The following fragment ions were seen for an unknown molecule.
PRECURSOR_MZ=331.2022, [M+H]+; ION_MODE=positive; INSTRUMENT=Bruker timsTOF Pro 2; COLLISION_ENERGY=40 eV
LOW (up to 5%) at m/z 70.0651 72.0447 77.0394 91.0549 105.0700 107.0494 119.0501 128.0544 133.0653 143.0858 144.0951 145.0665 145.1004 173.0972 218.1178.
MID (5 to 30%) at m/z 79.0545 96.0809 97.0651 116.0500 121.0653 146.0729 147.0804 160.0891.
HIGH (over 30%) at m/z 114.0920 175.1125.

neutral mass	330.1943
precursor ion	C19H27N2O3+
formula	C19H26N2O3
rdbe	8
smiles	C1C2CCC(O2)C1NC(=O)NCC1CCCc2cc(OC)ccc21
name	1-[(6-methoxy-1,2,3,4-tetrahydronaphthalen-1-yl)methyl]-3-{7-oxabicyclo[2.2.1]heptan-2-yl}urea
